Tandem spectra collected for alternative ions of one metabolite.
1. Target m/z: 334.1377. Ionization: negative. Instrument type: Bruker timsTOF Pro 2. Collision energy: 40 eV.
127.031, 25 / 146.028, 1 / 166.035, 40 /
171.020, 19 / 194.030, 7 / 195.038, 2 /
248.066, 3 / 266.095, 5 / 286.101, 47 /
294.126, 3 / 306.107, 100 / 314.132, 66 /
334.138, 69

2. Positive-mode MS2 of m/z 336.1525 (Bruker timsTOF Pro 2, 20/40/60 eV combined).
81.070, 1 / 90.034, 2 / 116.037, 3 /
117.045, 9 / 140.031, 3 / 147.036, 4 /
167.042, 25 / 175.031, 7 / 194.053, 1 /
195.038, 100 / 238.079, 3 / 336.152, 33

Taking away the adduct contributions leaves 335.1450 from 334.1377 as [M-H]-, 335.1452 from 336.1525 as [M+H]+.
{"formula": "C17H19F2N3O2", "fragments": "from the [M-H]- precursor, 314.132 C17H17FN3O2-, 306.107 C15H14F2N3O2-, 286.101 C15H13FN3O2-, 166.035 C8H4F2N2-, 127.031 C8H3N2-", "smiles": "N1(C(=O)c2ccc3[nH]c(C(F)F)nc3c2)CCOCC1C1CCC1"}
